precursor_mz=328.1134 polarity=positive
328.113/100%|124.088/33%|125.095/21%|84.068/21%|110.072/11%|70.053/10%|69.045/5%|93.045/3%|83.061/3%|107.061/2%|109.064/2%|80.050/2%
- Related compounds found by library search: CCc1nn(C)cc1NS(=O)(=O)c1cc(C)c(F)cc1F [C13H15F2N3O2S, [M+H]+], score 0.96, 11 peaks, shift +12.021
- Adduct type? [M+H]+
- Which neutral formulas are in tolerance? C14H18FN3O3S (+2.5 ppm), C22H17NS (-6.3 ppm), C9H18F5N3O2S (+6.5 ppm), C15H19FNO4P (+7.8 ppm), C12H26NO3PS2 (-9.3 ppm); 58 CHNOPSFCl formulas within 10 ppm
- So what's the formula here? C14H18FN3O3S
- Which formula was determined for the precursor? C14H19FN3O3S+
- Which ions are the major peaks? 110.072 C5H8N3+
- Translate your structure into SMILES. CCc1nn(C)cc1NS(=O)(=O)c1ccc(OC)c(F)c1C
- Name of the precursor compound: N-(3-ethyl-1-methyl-1H-pyrazol-4-yl)-3-fluoro-4-methoxy-2-methylbenzene-1-sulfonamide
- MS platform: Bruker timsTOF Pro 2
- Energy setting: stepped 20/40/60 eV
- CCS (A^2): 176.8
